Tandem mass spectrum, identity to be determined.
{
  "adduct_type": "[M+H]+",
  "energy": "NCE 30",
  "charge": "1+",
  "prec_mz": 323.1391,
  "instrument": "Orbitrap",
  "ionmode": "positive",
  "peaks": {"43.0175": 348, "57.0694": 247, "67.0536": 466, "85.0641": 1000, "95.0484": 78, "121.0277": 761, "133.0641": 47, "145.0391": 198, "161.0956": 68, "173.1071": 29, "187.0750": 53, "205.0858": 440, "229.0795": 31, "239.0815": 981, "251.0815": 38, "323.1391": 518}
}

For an [M+H]+ ion, the uncharged species has mass 323.1391 - 1.0073 = 322.1318 Da.
Candidates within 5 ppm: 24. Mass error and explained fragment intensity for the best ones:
C10H20FN6O3P -0.1 ppm, 95%
C19H18N2O3 +0.3 ppm, 99%
C11H20ClFN6O2 -0.6 ppm, 92%
C9H16F2N8O3 +1.5 ppm, 96%
C12H24ClN4O2P -2.2 ppm, 91%
Selected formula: C19H18N2O3 (error +0.3 ppm, RDBE 12).
What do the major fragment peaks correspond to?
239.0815 C14H11N2O2+, loss of C5H8O
205.0858 C12H13O3+, loss of C7H6N2
121.0277 C7H5O2+, loss of C12H14N2O
85.0641 C5H9O+, loss of C14H10N2O2
67.0536 C5H7+, loss of C14H12N2O3
Result: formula C19H18N2O3, SMILES N#Cc1ccccc1NC(=O)c1ccc(OCC2CCCO2)cc1
